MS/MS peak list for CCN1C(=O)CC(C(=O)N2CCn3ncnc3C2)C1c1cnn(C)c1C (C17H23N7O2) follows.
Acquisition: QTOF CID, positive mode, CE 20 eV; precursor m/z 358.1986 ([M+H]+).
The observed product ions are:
206.1291,8  234.1243,100  262.1301,21  313.1418,2  358.1985,3
Ion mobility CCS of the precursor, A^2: 181.6
